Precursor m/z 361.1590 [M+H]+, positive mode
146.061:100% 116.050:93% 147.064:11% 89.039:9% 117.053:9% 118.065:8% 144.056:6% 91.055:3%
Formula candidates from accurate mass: C10H26FN6O3PS (+2.4 ppm), C19H24N2O3S (+2.7 ppm), C21H22F2O3 (-5.5 ppm), C14H22F2N6OS (-7.4 ppm); 86 CHNOPSFCl formulas within 10 ppm. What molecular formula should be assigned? C19H24N2O3S. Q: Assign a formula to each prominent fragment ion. 146.061 C9H8NO+, 116.050 C8H6N+, 89.039 C7H5+. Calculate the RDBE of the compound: 9. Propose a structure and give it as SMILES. COc1cc(C#N)ccc1CN1C2CC3CCC2(CS1(=O)=O)C3(C)C. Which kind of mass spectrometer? Bruker timsTOF Pro 2. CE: 40 eV. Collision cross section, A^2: 181.6.
